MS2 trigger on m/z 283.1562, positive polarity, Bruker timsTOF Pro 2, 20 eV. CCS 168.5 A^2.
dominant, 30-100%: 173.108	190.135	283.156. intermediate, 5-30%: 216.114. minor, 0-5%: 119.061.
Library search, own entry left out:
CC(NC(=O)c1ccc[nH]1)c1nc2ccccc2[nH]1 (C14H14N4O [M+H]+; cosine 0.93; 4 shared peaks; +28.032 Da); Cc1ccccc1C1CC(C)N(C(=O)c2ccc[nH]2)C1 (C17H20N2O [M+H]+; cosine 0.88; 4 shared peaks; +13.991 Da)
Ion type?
[M+H]+
What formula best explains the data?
C16H18N4O
Which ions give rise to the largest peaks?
216.114 C12H14N3O+; 190.135 C11H16N3+; 173.108 C11H13N2+
Name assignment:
N-[1-(1H-1,3-benzodiazol-2-yl)-2-methylpropyl]-1H-pyrrole-2-carboxamide
Translate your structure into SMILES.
CC(C)C(NC(=O)c1ccc[nH]1)c1nc2ccccc2[nH]1
